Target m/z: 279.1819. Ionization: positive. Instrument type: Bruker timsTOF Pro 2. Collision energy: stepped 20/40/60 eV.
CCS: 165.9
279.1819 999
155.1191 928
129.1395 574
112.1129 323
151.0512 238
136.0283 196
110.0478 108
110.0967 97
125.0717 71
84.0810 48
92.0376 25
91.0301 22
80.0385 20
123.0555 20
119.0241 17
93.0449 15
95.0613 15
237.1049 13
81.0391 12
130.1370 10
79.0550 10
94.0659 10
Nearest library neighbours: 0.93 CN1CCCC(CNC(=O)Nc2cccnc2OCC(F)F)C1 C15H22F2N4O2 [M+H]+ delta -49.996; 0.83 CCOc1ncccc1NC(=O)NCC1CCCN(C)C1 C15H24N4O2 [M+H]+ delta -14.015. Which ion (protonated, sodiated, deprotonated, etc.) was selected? [M+H]+. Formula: C14H22N4O2. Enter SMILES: COc1ncccc1NC(=O)NCC1CCCN(C)C1.
